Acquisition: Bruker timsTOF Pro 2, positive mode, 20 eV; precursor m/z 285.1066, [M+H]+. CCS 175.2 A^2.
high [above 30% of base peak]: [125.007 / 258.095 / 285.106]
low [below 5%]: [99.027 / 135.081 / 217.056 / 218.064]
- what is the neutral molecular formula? C16H16N2OS
- Structure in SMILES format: Cc1ccsc1C(=O)Nc1ccc(C(C)(C)C#N)cc1
